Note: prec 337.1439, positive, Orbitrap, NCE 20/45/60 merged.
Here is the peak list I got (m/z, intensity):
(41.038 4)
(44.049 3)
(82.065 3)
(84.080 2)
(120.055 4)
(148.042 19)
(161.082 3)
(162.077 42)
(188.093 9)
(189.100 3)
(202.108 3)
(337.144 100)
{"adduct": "[M+H]+", "formula": "C14H20N6O2S", "rdbe": "8", "smiles": "Cc1cc(N2CC(CN(C)S(=O)(=O)C3CC3)C2)n2ncnc2n1"}
